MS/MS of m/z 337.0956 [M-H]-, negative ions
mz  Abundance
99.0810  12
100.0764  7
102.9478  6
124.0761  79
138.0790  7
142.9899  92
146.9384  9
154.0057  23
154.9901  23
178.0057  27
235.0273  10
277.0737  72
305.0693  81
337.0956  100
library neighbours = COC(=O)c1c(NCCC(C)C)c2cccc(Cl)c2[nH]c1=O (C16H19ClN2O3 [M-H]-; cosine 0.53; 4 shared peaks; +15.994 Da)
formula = C16H19ClN2O4
precursor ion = C16H18ClN2O4-
smiles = COC(=O)C1=NN(C(=O)c2cccc(Cl)c2)C(O)(C(C)(C)C)C1
instrument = Orbitrap ID-X
collision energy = NCE 20/30/60 merged
